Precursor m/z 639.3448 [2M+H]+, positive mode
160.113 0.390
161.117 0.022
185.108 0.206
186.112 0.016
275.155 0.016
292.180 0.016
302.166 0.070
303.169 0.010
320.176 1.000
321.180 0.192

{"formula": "C20H21N3O", "fragments": "320.176 C20H22N3O+, 185.108 C12H13N2+, 160.113 C11H14N+", "smiles": "C(NC1CCCN(c2ccc(C)cc2)C1=O)c1cccc(C#N)c1", "instrument": "Bruker timsTOF Pro 2", "collision_energy": "40 eV", "ccs": "248.4"}
